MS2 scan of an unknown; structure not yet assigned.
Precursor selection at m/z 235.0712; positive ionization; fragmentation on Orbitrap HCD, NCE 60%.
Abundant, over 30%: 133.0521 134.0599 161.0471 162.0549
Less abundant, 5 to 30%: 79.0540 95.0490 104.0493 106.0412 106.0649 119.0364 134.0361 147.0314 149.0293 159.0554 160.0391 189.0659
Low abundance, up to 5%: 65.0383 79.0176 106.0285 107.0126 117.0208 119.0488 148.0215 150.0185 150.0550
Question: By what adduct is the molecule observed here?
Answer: [M+H]+
Question: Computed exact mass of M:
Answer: 234.0641
Question: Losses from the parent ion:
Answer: CH2O2 (formic acid (or H2O + CO)) to 189.0659
Question: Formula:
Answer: C11H10N2O4
Question: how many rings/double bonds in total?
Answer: 8
Question: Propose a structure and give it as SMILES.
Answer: COc1ccc2cnn(CC(=O)O)c(=O)c2c1
